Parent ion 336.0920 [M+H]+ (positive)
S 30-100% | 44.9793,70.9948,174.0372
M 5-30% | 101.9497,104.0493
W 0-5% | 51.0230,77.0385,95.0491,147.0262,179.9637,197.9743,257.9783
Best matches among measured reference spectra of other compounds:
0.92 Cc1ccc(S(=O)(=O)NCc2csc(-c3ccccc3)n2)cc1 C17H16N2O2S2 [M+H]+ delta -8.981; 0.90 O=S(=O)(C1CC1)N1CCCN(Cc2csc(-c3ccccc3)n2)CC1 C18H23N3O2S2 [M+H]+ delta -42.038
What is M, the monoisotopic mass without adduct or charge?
335.0841
Neutral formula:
C17H13N5OS
Formula, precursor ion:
C17H14N5OS+
Annotate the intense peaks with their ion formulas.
174.0372 C10H8NS+, 77.0385 C6H5+
Canonical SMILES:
c1ccc(-c2nc(COc3cccc(-n4cnnn4)c3)cs2)cc1
MS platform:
Orbitrap ID-X, MSn scans merged into one pseudo-MS2
Energy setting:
stepped or merged NCE 15/20/40/60
